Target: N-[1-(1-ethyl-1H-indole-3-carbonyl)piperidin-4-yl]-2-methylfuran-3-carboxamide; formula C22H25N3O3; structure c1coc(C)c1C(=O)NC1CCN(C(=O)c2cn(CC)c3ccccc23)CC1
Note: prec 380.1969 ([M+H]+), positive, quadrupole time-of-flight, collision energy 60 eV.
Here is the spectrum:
m/z (Th)	89.039	109.029	116.050	117.071	129.058	143.074	144.045	144.082	157.053	172.076
int	3	2	27	2	8	4	69	9	8	100
Collision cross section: 198.1
